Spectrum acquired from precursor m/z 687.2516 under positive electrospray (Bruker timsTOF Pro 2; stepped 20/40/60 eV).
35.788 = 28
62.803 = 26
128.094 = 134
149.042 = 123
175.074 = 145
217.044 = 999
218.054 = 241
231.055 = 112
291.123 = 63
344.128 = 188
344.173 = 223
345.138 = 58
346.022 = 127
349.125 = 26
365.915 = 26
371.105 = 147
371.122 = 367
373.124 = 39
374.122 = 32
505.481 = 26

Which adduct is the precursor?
[2M+H]+
What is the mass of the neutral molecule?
343.1215
Which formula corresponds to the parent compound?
C15H17N7OS
Substructure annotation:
urea, benzene ring, thiazole
Write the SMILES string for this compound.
Cc1ccccc1-c1cnc(NC(=O)NC(C)c2nnnn2C)s1
Substance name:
1-[1-(1-methyl-1H-1,2,3,4-tetrazol-5-yl)ethyl]-3-[5-(2-methylphenyl)-1,3-thiazol-2-yl]urea
